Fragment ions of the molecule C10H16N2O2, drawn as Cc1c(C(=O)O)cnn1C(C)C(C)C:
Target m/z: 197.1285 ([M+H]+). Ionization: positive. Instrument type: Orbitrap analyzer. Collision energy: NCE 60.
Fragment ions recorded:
mz:41.039 int:714 C3H5+; mz:42.034 int:375; mz:43.054 int:1000 C3H7+; mz:53.039 int:31 C4H5+; mz:55.054 int:86 C4H7+; mz:56.050 int:346; mz:71.086 int:36 C5H11+; mz:83.061 int:808 C4H7N2+; mz:84.045 int:23; mz:86.004 int:87; mz:97.076 int:21 C5H9N2+; mz:109.040 int:427 C5H5N2O+; mz:127.051 int:264 C5H7N2O2+
